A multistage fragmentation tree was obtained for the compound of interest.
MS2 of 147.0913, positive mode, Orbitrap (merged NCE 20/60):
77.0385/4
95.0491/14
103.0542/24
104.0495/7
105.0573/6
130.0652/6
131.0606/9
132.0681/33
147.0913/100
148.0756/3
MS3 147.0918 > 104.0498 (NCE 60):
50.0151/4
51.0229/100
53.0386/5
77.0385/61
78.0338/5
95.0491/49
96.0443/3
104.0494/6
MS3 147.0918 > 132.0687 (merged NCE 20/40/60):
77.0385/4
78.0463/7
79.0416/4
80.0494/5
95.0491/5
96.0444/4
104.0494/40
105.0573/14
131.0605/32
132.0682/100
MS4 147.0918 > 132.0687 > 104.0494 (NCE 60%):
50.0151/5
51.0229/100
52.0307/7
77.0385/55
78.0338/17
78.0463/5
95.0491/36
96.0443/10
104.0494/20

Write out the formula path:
C9H11N2+ -(C2H5N)-> C7H6N+
C9H11N2+ -(CH3)-> C8H8N2+ -(CH2N)-> C7H6N+
adduct: [M+H]+
formula: C9H10N2
smiles: Cc1cc2cc(N)ccc2[nH]1
name: 5-Amino-2-methylindole
